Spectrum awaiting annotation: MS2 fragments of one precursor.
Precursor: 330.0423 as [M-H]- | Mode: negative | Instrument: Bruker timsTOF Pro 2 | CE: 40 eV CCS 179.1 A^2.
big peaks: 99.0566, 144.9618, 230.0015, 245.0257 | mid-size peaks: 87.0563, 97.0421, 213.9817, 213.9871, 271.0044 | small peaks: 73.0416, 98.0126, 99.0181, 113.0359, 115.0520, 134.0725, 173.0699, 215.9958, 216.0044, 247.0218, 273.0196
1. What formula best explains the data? C13H15Cl2N3O3
2. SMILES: CNC(=O)C(=O)NCC(=O)NC(C)c1ccc(Cl)c(Cl)c1
